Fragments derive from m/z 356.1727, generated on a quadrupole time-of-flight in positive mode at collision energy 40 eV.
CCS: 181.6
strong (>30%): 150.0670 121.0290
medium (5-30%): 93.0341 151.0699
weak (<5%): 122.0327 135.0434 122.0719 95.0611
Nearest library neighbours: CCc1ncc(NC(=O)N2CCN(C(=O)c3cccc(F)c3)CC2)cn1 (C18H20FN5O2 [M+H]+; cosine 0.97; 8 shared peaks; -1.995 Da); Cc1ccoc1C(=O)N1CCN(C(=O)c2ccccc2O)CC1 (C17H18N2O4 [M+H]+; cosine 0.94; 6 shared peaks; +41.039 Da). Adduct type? [M+H]+. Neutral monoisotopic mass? 355.1644. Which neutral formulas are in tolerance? C18H21N5O3 (+2.8 ppm), C15H27F2NO4S (+7.1 ppm), C13H19F2N9O (-7.4 ppm), C11H26FN7OS2 (+8.4 ppm); 46 CHNOPSFCl formulas within 10 ppm. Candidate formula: C18H21N5O3. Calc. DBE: 11. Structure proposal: CCc1ncc(NC(=O)N2CCN(C(=O)c3cccc(O)c3)CC2)cn1.
